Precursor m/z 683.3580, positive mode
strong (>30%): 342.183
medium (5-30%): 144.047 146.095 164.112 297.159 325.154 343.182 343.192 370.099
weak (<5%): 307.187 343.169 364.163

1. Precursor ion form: [2M+H]+
2. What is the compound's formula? C19H23N3O3
3. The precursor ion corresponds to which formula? C38H47N6O6+
4. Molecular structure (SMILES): O=C(N)C1CCC(C2CCN(C(=O)c3cccc(C#N)c3C)CC2)O1
5. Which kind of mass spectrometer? Bruker timsTOF Pro 2
6. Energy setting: 20/40/60 eV combined
